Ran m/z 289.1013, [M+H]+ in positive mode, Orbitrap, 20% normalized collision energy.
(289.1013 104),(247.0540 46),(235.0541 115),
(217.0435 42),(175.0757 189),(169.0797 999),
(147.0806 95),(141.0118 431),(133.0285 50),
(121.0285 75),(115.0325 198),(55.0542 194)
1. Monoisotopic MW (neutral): 288.0932
2. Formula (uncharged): C15H16N2O2S
3. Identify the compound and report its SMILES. Cc1cnc(NC(=O)c2ccccc2OCC2CC2)s1
